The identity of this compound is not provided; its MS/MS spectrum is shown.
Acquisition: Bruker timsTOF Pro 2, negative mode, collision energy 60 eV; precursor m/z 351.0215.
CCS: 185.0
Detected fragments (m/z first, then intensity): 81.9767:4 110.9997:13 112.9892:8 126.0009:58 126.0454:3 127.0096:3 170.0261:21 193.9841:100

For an [M-H]- ion, the uncharged species has mass 351.0215 + 1.0073 = 352.0288 Da.
150 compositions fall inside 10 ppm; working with C15H13ClN2O4S (+0.9 ppm; RDBE 10).
Fragment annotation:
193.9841 C9H5ClNS-, loss of C6H7NO4
112.9892 C4HO4-, loss of C11H11ClN2S
110.9997 C6H4Cl-, loss of C9H8N2O4S
81.9767 C3NS-, loss of C12H12ClNO4
Structural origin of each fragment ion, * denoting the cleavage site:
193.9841 *c1csc(-c2ccc(Cl)cc2)n1
110.9997 *c1ccc(Cl)cc1
81.9767 *c1csc(*)n1
Pretty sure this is 4-[2-(4-chlorophenyl)-1,3-thiazole-4-carbonyl]morpholine-2-carboxylic acid, C15H13ClN2O4S, SMILES O=C(O)C1CN(C(=O)c2csc(-c3ccc(Cl)cc3)n2)CCO1.
